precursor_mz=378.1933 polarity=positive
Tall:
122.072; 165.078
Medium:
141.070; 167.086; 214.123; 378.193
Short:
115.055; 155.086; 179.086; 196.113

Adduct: [M+H]+
Neutral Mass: 377.1852
Candidate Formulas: C21H23N5O2 (+2.2 ppm), C15H31ClF3N3S (-5.1 ppm), C11H29FN5O6P (+5.5 ppm), C15H28FN5O3S (-9.7 ppm); 60 CHNOPSFCl formulas within 10 ppm
Formula: C21H23N5O2
Fragments: 165.078 C7H9N4O+, 141.070 C11H9+, 122.072 C6H8N3+
Smiles: O=C(NCc1nnc2n1CCC2)N1CC(OCc2cccc3ccccc23)C1
Instrument: Bruker timsTOF Pro 2
Collision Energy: stepped 20/40/60 eV
Ccs: 195.0
